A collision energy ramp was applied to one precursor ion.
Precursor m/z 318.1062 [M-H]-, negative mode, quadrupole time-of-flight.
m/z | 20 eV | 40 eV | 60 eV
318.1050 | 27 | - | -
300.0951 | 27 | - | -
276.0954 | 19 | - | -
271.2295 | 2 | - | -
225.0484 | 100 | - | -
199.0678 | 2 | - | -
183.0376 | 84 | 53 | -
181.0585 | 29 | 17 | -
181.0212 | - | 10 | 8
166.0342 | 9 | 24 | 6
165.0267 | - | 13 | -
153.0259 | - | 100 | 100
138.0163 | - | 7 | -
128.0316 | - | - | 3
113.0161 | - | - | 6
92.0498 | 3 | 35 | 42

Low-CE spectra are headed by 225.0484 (C10H7F2N2O2-); high-CE spectra are headed by 153.0259 (C7H3F2N2-).
- Annotate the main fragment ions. 300.0951 C16H12F2N3O-; 276.0954 C14H12F2N3O-; 225.0484 C10H7F2N2O2-; 183.0376 C8H5F2N2O-; 181.0585 C9H7F2N2-; 166.0342 C8H4F2N2-; 165.0267 C8H3F2N2-; 153.0259 C7H3F2N2-
- Predicted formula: C16H15F2N3O2
- Proposed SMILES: c1(NCC(=O)Nc2ccccc2)cc(F)c(F)cc1NC(C)=O
